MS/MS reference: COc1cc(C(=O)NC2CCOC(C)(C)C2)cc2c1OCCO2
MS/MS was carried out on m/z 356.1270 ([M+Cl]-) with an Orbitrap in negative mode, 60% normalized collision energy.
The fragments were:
(41.998 0.22) = CNO-, (44.998 0.14), (79.055 0.15) = C6H7-, (93.034 0.05) = C6H5O-, (107.050 0.07) = C7H7O-, (120.058 0.10), (121.066 0.19) = C8H9O-, (124.077 0.18) = C7H10NO-, (126.092 0.06) = C7H12NO-, (142.087 0.54) = C7H12NO2-
(175.113 0.21), (196.114 0.10), (202.124 0.12) = C13H16NO-, (204.140 1.00) = C13H18NO-, (224.146 0.23)
